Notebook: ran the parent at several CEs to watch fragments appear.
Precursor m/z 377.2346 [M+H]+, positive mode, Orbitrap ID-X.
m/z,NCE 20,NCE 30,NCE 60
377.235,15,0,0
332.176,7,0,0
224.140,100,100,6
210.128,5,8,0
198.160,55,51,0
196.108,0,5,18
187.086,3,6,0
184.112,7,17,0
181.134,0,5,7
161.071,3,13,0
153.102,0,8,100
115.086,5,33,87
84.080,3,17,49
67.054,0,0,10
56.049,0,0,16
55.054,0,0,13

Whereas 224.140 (C11H18N3O2+) is the most intense fragment under gentle conditions, 153.102 (C8H13N2O+) prevails under harsh ones.
Q: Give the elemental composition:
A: C20H29FN4O2
Q: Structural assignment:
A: c1ccc(CC(C)NC(=O)N2CCC(N3CCN(CC)C3=O)CC2)c(F)c1
